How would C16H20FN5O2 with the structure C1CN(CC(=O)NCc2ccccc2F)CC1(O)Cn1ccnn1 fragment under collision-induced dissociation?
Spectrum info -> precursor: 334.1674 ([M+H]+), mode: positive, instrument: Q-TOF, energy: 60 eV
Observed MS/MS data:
Dominant (over 30%) | 109.046 [C7H6F+]
Intermediate (5 to 30%) | 82.067 [C5H8N+] 83.031 94.066 96.082 [C6H10N+] 98.061 [C5H8NO+] 112.077 [C6H10NO+]
Minor (up to 5%) | 80.051 84.045 [C4H6NO+] 95.074
